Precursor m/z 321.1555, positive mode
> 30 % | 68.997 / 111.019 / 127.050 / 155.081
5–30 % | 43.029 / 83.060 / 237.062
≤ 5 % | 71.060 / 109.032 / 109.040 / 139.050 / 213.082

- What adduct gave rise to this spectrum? [M+H]+
- Formula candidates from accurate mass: C15H20N4O4 (-0.7 ppm), C15H28O3S2 (+0.7 ppm), C9H21N8O3P (+2.5 ppm), C14H24O8 (+3.5 ppm), C15H23ClF2N2O (+4.8 ppm); 17 CHNOPSFCl formulas within 5 ppm
- Best-fit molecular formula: C15H20N4O4
- For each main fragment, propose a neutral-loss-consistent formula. 155.081 C7H11N2O2+; 127.050 C5H7N2O2+; 83.060 C4H7N2+
- Assigned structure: CCOC(=O)c1cnn(-c2nc(OCC)cc(OCC)n2)c1C
- MS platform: Orbitrap ID-X
- Which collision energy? NCE 60%
